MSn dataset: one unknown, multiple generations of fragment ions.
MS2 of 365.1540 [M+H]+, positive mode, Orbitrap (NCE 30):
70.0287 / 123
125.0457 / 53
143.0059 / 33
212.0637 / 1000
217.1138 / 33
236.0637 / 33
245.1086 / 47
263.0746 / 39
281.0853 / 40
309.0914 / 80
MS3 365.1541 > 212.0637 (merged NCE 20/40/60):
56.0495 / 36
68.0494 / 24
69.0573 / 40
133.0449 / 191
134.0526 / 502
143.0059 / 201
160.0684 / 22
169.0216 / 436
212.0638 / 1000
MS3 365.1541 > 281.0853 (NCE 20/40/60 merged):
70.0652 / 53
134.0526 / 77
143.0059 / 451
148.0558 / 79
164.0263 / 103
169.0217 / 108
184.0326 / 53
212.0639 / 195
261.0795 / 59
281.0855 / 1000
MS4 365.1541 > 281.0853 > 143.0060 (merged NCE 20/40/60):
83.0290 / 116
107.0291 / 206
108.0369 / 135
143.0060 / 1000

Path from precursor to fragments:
C18H23ClFN4O+ -(C7H11N3O)-> C11H12ClFN+
Q: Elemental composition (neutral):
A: C18H22ClFN4O
Q: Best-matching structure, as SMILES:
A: CC(C)(C)n1cc(C(=O)N2CCCC2Cc2c(F)cccc2Cl)nn1
